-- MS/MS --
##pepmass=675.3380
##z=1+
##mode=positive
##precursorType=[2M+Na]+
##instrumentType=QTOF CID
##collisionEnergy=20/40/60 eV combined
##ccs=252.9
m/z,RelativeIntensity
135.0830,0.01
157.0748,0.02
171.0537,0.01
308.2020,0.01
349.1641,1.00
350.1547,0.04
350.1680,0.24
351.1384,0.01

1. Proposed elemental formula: C18H22N4O2
2. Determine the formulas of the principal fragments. 349.1641 C18H22N4NaO2+
3. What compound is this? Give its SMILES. O=C(c1[nH]nc2c1CCCC2)N1CCC(OCc2ccncc2)C1
